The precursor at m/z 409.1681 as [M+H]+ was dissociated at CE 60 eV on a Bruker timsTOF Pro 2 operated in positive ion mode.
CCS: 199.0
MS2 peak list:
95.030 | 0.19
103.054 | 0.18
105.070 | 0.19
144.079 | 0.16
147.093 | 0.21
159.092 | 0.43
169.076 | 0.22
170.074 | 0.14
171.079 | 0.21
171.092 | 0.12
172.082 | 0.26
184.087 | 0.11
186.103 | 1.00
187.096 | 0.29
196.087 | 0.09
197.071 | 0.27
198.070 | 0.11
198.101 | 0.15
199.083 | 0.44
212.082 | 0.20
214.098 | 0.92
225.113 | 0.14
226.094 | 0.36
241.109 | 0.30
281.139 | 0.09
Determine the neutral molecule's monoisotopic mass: 408.1598
Ion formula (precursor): C22H22FN4O3+
Fragment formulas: 241.109 C13H13N4O+; 225.113 C13H13N4+; 105.070 C8H9+; 103.054 C8H7+; 95.030 C6H4F+
Note: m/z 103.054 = C8H7+
Name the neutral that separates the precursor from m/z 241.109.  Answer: C9H9FO2
Based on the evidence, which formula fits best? C22H21FN4O3
Equivalents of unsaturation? 14
Which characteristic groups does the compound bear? alcohol; benzene ring; pyrazole; pyrimidine; aryl fluoride
Which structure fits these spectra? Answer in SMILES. Cc1cc(C)cc(-n2ncc3c(=O)n(CC(O)COc4ccc(F)cc4)cnc32)c1
Molecule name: 1-(3,5-dimethylphenyl)-5-[3-(4-fluorophenoxy)-2-hydroxypropyl]-1H,4H,5H-pyrazolo[3,4-d]pyrimidin-4-one
